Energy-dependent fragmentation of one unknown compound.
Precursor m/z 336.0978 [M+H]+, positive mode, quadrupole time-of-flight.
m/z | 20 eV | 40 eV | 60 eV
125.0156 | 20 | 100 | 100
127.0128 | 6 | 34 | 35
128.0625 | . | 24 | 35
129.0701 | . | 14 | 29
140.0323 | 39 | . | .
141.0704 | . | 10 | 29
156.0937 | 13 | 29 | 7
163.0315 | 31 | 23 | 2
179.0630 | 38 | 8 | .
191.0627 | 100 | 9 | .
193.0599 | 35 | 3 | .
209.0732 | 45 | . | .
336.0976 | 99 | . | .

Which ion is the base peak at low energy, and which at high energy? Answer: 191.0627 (C12H12Cl+) and 125.0156 (C7H6Cl+), respectively.
Give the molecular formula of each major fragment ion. 209.0732 C12H14ClO+; 191.0627 C12H12Cl+; 156.0937 C12H12+; 141.0704 C11H9+; 140.0323 C4H5F3NO+; 129.0701 C10H9+; 128.0625 C10H8+; 125.0156 C7H6Cl+
Write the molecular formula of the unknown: C15H17ClF3NO2
Write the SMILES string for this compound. c1(Cl)ccccc1C1(CNC(=O)CC(F)(F)F)CCOCC1
